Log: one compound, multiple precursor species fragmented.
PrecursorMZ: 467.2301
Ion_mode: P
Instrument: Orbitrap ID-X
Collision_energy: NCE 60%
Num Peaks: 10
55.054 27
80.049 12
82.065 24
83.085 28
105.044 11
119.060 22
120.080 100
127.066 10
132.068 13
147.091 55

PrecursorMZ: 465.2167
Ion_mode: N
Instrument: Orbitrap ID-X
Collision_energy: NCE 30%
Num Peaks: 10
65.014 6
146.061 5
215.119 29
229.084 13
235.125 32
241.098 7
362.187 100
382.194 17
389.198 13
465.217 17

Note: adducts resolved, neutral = 466.2228 from 467.2301 as [M+H]+, 466.2240 from 465.2167 as [M-H]-.
Formula: C23H27FN8O2
Fragments: from the [M-H]- precursor, 241.098 C14H13N2O2-; 235.125 C13H16FN2O-; 229.084 C10H9N6O-; 215.119 C13H15N2O-; 146.061 C9H8NO-
Smiles: O=C(Nc1ccc(F)c(NC(=O)C2CCCCC2)c1)C1CCN(c2ccc3nnnn3n2)CC1
